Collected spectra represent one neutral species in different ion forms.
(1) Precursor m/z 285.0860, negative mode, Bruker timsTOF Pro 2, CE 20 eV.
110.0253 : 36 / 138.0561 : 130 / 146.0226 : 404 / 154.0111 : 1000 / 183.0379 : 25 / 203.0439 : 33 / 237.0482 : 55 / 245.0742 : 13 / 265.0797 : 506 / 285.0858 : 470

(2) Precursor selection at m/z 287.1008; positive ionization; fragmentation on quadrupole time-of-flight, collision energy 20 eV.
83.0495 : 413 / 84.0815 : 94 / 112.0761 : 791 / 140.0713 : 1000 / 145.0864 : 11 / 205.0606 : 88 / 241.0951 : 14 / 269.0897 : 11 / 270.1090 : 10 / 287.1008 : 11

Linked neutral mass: 286.0933 from 285.0860 as [M-H]-, 286.0935 from 287.1008 as [M+H]+
Suggest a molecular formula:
C13H13F3N2O2
MS2 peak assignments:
from the [M-H]- precursor, 265.0797 C13H11F2N2O2-, 237.0482 C11H7F2N2O2-, 154.0111 C7H2F2NO-, 146.0226 C6H3F3N-, 138.0561 C7H8NO2-
Proposed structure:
O=C(CNC(=O)C1CCC1)Nc1ccc(F)c(F)c1F
